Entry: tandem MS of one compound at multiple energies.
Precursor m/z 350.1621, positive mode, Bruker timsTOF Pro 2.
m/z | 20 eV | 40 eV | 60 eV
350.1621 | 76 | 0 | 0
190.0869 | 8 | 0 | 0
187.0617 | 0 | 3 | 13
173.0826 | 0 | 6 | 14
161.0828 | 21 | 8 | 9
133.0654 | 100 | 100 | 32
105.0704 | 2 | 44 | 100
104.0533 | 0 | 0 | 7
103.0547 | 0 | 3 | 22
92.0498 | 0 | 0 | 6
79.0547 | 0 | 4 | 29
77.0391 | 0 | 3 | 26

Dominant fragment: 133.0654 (C9H9O+) at low energy, 105.0704 (C8H9+) at high energy.
ADDUCT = [M+H]+
FRAGMENTS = 187.0617 C9H7N4O+, 173.0826 C9H9N4+, 161.0828 C8H9N4+, 133.0654 C9H9O+, 105.0704 C8H9+, 103.0547 C8H7+, 79.0547 C6H7+, 77.0391 C6H5+
FORMULA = C19H19N5O2
SMILES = Cc1cc(C)cc(C(=O)NCC(=O)Nc2cccc(-n3cnnc3)c2)c1
